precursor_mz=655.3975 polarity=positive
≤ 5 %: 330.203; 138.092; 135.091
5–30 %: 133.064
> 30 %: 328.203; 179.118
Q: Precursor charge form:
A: [2M+H]+
Q: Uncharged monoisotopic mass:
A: 327.1947
Q: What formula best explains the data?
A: C19H25N3O2
Q: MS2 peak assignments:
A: 328.203 C19H26N3O2+, 179.118 C10H15N2O+, 138.092 C8H12NO+, 133.064 C9H9O+
Q: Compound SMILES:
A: Cc1cccc(C)c1C(=O)NC1CCc2c(nc(C)n2CCO)C1
Q: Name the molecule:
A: N-[1-(2-hydroxyethyl)-2-methyl-4,5,6,7-tetrahydro-1H-1,3-benzodiazol-5-yl]-2,6-dimethylbenzamide
Q: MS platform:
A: Bruker timsTOF Pro 2
Q: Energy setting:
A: 60 eV
Q: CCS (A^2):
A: 254.6
